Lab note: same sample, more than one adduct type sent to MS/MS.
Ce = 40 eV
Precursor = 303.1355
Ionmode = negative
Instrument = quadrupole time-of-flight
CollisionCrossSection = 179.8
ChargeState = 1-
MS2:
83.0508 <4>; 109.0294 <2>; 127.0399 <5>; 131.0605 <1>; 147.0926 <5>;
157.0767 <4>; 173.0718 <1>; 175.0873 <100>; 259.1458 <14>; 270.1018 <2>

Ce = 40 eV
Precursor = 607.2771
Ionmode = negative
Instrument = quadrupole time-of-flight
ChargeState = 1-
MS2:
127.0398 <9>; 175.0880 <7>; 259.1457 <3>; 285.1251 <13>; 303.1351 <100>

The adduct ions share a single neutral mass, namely 304.1428 from 303.1355 as [M-H]-; 304.1422 from 607.2771 as [2M-H]-.
{"formula": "C16H20N2O4", "fragments": "from the [M-H]- precursor, 259.1458 C15H19N2O2-; 175.0873 C10H11N2O-; 147.0926 C9H11N2-; 127.0399 C6H7O3-; 83.0508 C5H7O-", "smiles": "CC(C)(CC(=O)Nc1cccc(N2CCCC2=O)c1)C(=O)O"}
